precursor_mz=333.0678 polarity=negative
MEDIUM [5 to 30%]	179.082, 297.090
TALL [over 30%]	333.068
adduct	[M+Cl]-
candidate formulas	C12H20ClFO5 (+0.2 ppm), C16H15ClN4 (-0.4 ppm), C13H18N2O4S (-1.1 ppm), C12H16FN4O2P (-3.7 ppm); 21 CHNOPSFCl formulas within 5 ppm
formula	C13H18N2O4S
neutral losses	ClH (hydrogen chloride) to 297.090
smiles	O=C(NCCc1ccc(O)cc1)NC1CCS(=O)(=O)C1
instrument	Orbitrap ID-X
collision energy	NCE 15/20/60 merged
